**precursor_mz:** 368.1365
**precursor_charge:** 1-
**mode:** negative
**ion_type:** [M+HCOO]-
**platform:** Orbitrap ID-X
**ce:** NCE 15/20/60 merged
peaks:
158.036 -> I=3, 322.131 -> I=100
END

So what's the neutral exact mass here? 323.1382. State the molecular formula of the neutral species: C17H17N5O2. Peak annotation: 322.131 C17H16N5O2-. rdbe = 12. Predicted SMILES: COC(C(=O)Nc1cccc(-c2nnnn2C)c1)c1ccccc1.
